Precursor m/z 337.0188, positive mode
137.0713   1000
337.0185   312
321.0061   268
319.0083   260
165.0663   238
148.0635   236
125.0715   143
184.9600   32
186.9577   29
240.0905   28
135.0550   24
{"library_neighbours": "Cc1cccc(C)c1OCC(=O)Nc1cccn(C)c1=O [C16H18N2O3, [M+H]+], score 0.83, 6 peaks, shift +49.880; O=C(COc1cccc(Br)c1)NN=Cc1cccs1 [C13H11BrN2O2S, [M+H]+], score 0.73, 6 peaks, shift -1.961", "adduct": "[M+H]+", "neutral_mass": "336.0110", "formula": "C14H13BrN2O3", "smiles": "Cn1cccc(NC(=O)COc2ccc(Br)cc2)c1=O", "instrument": "Bruker timsTOF Pro 2", "collision_energy": "20 eV", "ccs": "170.6"}
